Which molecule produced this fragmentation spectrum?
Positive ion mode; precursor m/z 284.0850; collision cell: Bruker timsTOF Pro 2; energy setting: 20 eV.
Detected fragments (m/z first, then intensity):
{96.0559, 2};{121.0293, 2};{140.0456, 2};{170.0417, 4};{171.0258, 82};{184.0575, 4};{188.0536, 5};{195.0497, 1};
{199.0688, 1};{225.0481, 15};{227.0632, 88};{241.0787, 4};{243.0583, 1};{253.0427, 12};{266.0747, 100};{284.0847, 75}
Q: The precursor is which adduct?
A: [M+H]+
Q: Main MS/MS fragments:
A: 266.0747 C12H10F2N3O2+; 227.0632 C10H9F2N2O2+; 225.0481 C10H7F2N2O2+
Q: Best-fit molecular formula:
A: C12H11F2N3O3
Q: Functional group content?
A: amide; benzene ring
Q: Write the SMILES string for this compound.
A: CNC(=O)Cc1noc(-c2ccc(OC(F)F)cc2)n1
